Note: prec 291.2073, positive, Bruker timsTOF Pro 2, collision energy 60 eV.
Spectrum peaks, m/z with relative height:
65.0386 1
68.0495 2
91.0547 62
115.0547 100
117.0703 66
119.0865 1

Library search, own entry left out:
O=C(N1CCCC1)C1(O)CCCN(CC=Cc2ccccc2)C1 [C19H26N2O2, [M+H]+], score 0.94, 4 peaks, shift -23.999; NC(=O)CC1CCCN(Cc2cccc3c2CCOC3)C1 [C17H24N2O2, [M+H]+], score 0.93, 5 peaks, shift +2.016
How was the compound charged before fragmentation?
[M+H]+
Possible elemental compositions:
C17H26N2O2 (+2.1 ppm), C10H23FN8O (+7.4 ppm), C14H30N2O2S (-9.6 ppm); 8 CHNOPSFCl formulas within 10 ppm
Elemental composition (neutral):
C17H26N2O2
What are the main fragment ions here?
117.0703 C9H9+; 115.0547 C9H7+; 91.0547 C7H7+
Structural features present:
primary amine; tertiary amine; benzene ring; pyrrolidine
In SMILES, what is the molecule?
CCOC1CN(Cc2cccc3c2CCOC3)CC1CN
Record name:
rac-1-[(3R,4S)-1-[(3,4-dihydro-1H-2-benzopyran-5-yl)methyl]-4-ethoxypyrrolidin-3-yl]methanamine
